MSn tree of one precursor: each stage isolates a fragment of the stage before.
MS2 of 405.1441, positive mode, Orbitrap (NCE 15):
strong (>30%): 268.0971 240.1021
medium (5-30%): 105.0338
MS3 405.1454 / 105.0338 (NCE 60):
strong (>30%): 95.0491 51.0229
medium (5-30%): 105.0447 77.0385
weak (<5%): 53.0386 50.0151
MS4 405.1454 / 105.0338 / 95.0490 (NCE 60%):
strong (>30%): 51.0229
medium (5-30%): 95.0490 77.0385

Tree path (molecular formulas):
C23H21N2O5+, minus C16H16N2O4 gives C7H5O+
- Which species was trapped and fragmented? [M+H]+
- Elemental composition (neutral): C23H20N2O5
- Annotated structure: O=C(O)c1ccc(NC(=O)C(Cc2ccc(O)cc2)NC(=O)c2ccccc2)cc1
- Name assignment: bentiromide
